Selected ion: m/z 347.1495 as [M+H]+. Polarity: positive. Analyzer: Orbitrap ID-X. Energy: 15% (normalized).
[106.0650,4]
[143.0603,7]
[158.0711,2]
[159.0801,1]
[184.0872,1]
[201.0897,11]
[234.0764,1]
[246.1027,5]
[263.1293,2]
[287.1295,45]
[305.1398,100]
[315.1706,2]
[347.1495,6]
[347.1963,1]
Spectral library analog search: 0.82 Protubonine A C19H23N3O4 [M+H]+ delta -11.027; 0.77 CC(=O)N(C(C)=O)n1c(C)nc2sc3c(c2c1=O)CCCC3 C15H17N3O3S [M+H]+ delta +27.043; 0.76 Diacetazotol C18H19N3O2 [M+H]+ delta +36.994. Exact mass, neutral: 346.1430. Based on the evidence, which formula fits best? C20H18N4O2. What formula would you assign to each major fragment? 305.1398 C18H17N4O+; 287.1295 C18H15N4+; 246.1027 C16H12N3+; 201.0897 C11H11N3O+; 143.0603 C9H7N2+. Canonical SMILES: CC(=O)N1c2nc(-c3ccccc3)cn2N(C(C)=O)C1c1ccccc1.
